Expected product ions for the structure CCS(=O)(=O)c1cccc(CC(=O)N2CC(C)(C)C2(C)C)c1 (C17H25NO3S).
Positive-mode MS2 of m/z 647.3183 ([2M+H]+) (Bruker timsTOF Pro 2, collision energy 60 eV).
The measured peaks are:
strong (>30%): 183.0477 [C9H11O2S+] 240.0699 [C11H14NO3S+]
medium (5-30%): 97.1011 [C7H13+] 211.0434 [C10H11O3S+] 268.0977
weak (<5%): 148.0786 114.1269 [C7H16N+]
Collision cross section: 246.7
